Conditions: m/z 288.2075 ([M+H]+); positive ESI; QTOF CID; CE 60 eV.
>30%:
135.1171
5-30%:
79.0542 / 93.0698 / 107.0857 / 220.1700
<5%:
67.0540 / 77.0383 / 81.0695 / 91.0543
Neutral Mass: 287.1998
Formula: C17H25N3O
Smiles: C1C2CC3CC1CC(C(=O)NCCCn1ccnc1)(C2)C3
